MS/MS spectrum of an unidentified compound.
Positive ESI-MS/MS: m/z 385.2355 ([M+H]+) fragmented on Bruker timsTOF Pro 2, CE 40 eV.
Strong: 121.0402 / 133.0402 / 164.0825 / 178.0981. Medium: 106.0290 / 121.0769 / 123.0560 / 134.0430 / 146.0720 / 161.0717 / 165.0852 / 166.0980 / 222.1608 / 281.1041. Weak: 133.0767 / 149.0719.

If [M+H]+ is correct, the neutral compound is 385.2355 - 1.0073 = 384.2282 Da.
51 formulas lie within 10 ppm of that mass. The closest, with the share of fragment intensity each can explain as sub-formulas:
C17H29FN6O3 -0.8 ppm, 97%
C18H33N4O3P -2.1 ppm, 97%
C20H28N6O2 +2.2 ppm, 94%
Peak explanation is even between C20H28N6O2 and C17H29FN6O3. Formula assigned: C20H28N6O2 (+2.2 ppm, RDBE 10).
Assigned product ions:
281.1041 C15H13N4O2+, loss of C5H16N2
222.1608 C12H20N3O+, loss of C8H9N3O
178.0981 C9H12N3O+, loss of C11H17N3O
164.0825 C8H10N3O+, loss of C12H19N3O
161.0717 C9H9N2O+, loss of C11H20N4O
146.0720 C8H8N3+, loss of C12H21N3O2
133.0402 C7H5N2O+, loss of C13H24N4O
121.0402 C6H5N2O+, loss of C14H24N4O
106.0290 C6H4NO+, loss of C14H25N5O
What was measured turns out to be CNC(=O)c1cccnc1NCC1CC(=O)N(C(C)(C)C)C1c1cnn(C)c1, i.e. C20H28N6O2.
Note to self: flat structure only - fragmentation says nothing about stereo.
